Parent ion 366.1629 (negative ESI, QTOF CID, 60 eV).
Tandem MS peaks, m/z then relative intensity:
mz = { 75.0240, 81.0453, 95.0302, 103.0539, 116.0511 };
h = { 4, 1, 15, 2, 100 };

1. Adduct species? [M-H]-
2. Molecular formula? C21H22FN3O2
3. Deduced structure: Cc1cc(C(=O)NCC(CO)Cc2ccccc2F)nn1-c1ccccc1
